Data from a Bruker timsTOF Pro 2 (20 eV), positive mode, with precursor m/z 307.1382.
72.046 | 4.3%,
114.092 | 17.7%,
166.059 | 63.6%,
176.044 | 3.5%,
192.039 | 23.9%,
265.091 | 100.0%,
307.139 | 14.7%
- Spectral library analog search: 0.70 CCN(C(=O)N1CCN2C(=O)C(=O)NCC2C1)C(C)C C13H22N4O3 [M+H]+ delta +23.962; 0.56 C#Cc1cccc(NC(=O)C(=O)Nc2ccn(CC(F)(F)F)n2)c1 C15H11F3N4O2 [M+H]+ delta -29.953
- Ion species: [M+H]+
- Give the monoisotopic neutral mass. 306.1304
- Formulas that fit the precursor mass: C12H17F3N4O2 (+1.8 ppm), C11H21F3O6 (+6.2 ppm), C18H15FN4 (+9.3 ppm), C11H23N4O2PS (+9.8 ppm), C14H20F2O5 (+9.9 ppm); 33 CHNOPSFCl formulas within 10 ppm
- Neutral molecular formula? C12H17F3N4O2
- Any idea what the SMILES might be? CCN(C(=O)C(=O)Nc1ccn(CC(F)(F)F)n1)C(C)C
